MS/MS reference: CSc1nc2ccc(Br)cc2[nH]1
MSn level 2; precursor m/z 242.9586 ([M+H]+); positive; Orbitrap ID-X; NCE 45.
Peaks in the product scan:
131.060: 10%, 149.016: 9% C7H5N2S+, 163.032: 4% C8H7N2S+, 164.040: 8% C8H8N2S+, 195.963: 5% C7H5BrN2+, 227.935: 100% C7H5BrN2S+, 242.959: 19% C8H8BrN2S+
